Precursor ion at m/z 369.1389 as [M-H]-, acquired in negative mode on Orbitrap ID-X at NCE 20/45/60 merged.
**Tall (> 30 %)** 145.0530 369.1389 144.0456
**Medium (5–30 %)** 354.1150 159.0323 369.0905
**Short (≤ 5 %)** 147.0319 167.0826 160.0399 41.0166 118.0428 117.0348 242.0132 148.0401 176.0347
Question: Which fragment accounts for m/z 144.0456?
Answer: C9H6NO-
Question: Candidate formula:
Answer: C19H22N4O2S
Question: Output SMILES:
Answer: COc1ccc2[nH]cc(CC(=O)NC3CCN(c4nccs4)CC3)c2c1
